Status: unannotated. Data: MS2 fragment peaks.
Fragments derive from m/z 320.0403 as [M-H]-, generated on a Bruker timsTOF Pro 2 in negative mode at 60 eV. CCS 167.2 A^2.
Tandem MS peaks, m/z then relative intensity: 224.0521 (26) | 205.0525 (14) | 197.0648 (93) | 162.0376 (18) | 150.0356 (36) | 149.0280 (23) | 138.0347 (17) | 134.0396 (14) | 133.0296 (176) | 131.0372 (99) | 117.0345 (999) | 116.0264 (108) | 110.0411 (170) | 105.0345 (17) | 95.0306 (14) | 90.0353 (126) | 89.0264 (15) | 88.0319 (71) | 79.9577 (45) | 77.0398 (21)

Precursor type [M-H]-; M(neutral) = 320.0403 + 1.0073 = 321.0476 Da.
formula_candidates=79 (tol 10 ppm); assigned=C15H12FNO4S; error=+1.5 ppm; rdbe=10
Peak-by-peak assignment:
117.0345 C8H5O-, loss of C7H6FNO3S
116.0264 C8H4O-, loss of C7H7FNO3S
110.0411 C6H5FN-, loss of C9H6O4S
90.0353 C6H4N-, loss of C9H7FO4S
88.0319 C7H4-, loss of C8H7FNO4S
79.9577 O3S-, loss of C15H11FNO
Proposed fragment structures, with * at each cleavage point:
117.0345 *c1cc2ccccc2o1
116.0264 *c1cc2ccccc2o1
110.0411 *Nc1c(*)cccc1F
Pretty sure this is N-[2-fluoro-6-(hydroxymethyl)phenyl]-1-benzofuran-2-sulfonamide, C15H12FNO4S, SMILES O=S(=O)(Nc1c(F)cccc1CO)c1cc2ccccc2o1.
